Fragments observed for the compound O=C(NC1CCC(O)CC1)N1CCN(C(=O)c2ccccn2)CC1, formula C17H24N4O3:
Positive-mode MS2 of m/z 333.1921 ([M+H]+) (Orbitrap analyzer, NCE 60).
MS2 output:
- 149.071 100
- 96.044 91
- 124.039 60
- 105.044 38
- 81.070 9
- 70.065 8
- 174.103 7
- 78.034 6
